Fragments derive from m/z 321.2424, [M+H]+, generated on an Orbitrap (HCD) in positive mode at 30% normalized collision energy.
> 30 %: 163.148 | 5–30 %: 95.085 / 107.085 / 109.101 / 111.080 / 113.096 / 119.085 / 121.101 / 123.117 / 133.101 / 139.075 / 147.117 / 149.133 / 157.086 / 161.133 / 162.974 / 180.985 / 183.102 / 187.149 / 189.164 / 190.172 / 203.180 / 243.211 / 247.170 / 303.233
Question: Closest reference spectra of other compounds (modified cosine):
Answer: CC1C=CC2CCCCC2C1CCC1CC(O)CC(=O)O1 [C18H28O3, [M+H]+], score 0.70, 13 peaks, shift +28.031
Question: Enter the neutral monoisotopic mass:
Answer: 320.2351
Question: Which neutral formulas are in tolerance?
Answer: C20H32O3 (-0.1 ppm), C18H34F2S (+0.6 ppm), C13H32N6OS (-2.2 ppm), C14H33N4O2P (+3.2 ppm), C13H29FN6O2 (+4.8 ppm); 7 CHNOPSFCl formulas within 5 ppm
Question: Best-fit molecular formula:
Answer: C20H32O3
Question: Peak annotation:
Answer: 303.233 C20H31O2+, 243.211 C18H27+, 163.148 C12H19+, 119.085 C9H11+, 95.085 C7H11+
Question: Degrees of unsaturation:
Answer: 5
Question: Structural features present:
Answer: carboxylic acid
Question: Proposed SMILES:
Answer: OC(=O)CC1(C)CCC2(O1)C(C)=CCC1C(C)(C)CCCC12C
Question: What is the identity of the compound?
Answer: Grindelic acid
Question: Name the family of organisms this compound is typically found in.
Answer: Asteraceae
